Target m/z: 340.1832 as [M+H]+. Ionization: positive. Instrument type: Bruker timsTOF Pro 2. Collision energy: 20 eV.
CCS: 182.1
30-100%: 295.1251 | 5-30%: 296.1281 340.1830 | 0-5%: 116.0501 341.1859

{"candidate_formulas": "C20H25N3S (-2.9 ppm), C20H22FN3O (+3.6 ppm), C10H26N7O4P (-7.3 ppm); 30 CHNOPSFCl formulas within 10 ppm", "formula": "C20H22FN3O", "neutral_losses": "C2H7N (dimethylamine or ethylamine) to 295.1251", "smiles": "CN(C)CCN(Cc1cccc(C#N)c1)C(=O)Cc1ccc(F)cc1"}
